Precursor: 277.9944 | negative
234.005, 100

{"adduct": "[M-H]-", "formula": "C9H5ClF3N3O2", "fragments": "234.005 C8H4ClF3N3-", "neutral_losses": "CO2 (carbon dioxide) to 234.005", "smiles": "Cc1cc(C(F)(F)F)n2nc(C(=O)O)c(Cl)c2n1", "instrument": "Orbitrap ID-X", "collision_energy": "NCE 20"}
